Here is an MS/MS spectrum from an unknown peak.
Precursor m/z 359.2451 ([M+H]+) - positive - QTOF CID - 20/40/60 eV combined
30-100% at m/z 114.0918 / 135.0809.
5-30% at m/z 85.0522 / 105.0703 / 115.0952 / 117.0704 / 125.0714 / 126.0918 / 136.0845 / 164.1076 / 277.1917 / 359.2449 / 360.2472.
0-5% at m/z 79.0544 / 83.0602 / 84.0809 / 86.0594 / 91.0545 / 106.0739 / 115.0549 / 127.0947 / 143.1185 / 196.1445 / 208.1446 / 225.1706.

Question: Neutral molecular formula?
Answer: C20H30N4O2
Question: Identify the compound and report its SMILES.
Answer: CCN1CCOC(CNC(C)c2cccc(CO)c2)C1c1nccn1C
